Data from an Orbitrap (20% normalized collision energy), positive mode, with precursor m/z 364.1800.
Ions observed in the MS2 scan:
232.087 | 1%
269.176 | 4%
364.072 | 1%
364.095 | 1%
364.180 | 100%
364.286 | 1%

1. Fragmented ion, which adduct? [M+H]+
2. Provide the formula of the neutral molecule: C17H25N5O2S
3. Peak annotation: 269.176 C16H21N4+
4. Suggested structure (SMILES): Cc1ccc(C2CCN(c3nnc(C(C)NS(C)(=O)=O)n3C)C2)cc1
